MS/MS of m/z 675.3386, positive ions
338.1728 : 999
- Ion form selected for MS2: [2M+H]+
- exact_mass_neutral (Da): 337.1651
- Provide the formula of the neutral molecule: C17H19N7O
- Fragment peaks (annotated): 338.1728 C17H20N7O+
- Which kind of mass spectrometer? Bruker timsTOF Pro 2
- Collision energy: 20 eV
- CCS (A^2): 243.1
